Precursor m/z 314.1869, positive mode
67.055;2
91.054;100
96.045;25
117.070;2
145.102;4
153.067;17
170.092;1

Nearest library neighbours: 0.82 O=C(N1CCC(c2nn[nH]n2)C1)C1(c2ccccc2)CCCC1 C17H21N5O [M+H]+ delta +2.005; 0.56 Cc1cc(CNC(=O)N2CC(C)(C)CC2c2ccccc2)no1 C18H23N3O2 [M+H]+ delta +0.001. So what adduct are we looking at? [M+H]+. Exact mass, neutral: 313.1790. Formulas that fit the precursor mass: C18H23N3O2 (+1.9 ppm), C12H25F2N3O4 (-5.4 ppm), C11H28N3O5P (+9.5 ppm); 26 CHNOPSFCl formulas within 10 ppm. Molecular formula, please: C18H23N3O2. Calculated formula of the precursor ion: C18H24N3O2+. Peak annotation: 153.067 C7H9N2O2+, 145.102 C11H13+, 91.054 C7H7+. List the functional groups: secondary amine, benzene ring, pyrimidine. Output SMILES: Cn1cc(CNC(c2ccccc2)C2CCC2)c(=O)n(C)c1=O. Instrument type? Bruker timsTOF Pro 2. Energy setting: 40 eV. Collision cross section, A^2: 175.7.
